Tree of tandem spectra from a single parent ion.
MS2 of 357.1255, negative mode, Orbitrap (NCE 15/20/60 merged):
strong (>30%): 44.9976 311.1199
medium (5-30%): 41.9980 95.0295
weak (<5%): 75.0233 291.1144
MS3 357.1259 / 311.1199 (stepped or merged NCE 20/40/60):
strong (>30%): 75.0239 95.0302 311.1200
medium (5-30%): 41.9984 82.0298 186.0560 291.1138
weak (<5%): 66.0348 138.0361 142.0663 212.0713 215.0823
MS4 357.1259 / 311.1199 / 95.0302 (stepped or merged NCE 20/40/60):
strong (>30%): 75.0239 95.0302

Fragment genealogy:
C19H18FN2O4-, minus CH2O2 gives C18H16FN2O2-, minus C12H12N2O2 gives C6H4F-
ADDUCT: [M+HCOO]-
FORMULA: C18H17FN2O2
SMILES: O=C(NCC1CC(=O)N(c2ccccc2)C1)c1ccccc1F
